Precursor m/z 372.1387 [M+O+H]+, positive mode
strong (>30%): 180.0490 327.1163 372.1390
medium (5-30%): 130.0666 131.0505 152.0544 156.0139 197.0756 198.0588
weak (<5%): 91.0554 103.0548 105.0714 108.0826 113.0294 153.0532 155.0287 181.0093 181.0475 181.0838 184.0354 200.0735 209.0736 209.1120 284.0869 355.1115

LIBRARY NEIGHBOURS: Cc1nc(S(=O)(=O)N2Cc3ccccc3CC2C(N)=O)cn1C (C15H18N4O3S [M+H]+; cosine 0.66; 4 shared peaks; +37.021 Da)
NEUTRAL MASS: 355.1354
CANDIDATE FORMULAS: C14H16F3N7O (-0.9 ppm), C19H21N3O2S (+3.0 ppm), C14H21F4N3OS (+6.7 ppm), C19H18FN3O3 (+9.3 ppm); 72 CHNOPSFCl formulas within 10 ppm
FORMULA: C19H21N3O2S
SMILES: Cc1nc(CC2CC2)sc1C(=O)N1Cc2ccccc2CC1C(N)=O
INSTRUMENT: Bruker timsTOF Pro 2
COLLISION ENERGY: 20/40/60 eV combined
CCS: 190.7
